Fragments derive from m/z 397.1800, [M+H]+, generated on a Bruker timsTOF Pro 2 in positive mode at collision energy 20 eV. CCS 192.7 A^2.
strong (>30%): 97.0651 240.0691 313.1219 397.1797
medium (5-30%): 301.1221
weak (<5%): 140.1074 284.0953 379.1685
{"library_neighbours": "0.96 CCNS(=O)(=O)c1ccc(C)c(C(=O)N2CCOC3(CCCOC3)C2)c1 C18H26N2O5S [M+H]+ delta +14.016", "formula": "C19H28N2O5S", "fragments": "313.1219 C14H21N2O4S+; 301.1221 C13H21N2O4S+; 284.0953 C13H18NO4S+; 240.0691 C11H14NO3S+; 140.1074 C8H14NO+; 97.0651 C6H9O+", "name": "5-{1,8-dioxa-4-azaspiro[5.5]undecane-4-carbonyl}-N,N,2,3-tetramethylbenzene-1-sulfonamide", "smiles": "CN(C)S(=O)(=O)c1cc(C(=O)N2CCOC3(CCCOC3)C2)cc(C)c1C"}
